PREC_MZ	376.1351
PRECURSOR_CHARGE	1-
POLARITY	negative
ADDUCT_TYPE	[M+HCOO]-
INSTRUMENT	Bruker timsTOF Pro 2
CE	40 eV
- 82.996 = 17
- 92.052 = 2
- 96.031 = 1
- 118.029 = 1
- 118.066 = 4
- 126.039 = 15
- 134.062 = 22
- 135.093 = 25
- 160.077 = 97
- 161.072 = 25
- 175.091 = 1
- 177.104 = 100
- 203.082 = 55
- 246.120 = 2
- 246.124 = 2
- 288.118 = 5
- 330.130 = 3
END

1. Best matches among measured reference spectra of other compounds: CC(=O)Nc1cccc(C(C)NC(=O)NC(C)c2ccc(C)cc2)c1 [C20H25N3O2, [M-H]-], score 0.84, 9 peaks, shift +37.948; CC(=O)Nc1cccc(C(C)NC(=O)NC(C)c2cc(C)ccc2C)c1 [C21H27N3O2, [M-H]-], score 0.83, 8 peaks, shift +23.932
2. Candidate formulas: C22H18FNO (-1.0 ppm), C17H21N3O2S (+4.4 ppm), C15H23FNO4P (+6.1 ppm); 51 CHNOPSFCl formulas within 10 ppm
3. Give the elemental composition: C17H21N3O2S
4. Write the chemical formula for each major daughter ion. 203.082 C11H11N2O2-, 177.104 C10H13N2O-, 160.077 C10H10NO-
5. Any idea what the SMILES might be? C(C)(NC(=O)NC(C)c1cccs1)c1cccc(NC(C)=O)c1
6. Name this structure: N-{3-[1-({[1-(thiophen-2-yl)ethyl]carbamoyl}amino)ethyl]phenyl}acetamide
